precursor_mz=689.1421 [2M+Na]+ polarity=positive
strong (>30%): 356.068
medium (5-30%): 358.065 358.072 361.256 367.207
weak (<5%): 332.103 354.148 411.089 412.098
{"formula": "C17H16ClNO4", "instrument": "Bruker timsTOF Pro 2", "collision_energy": "20 eV", "ccs": "262.6"}
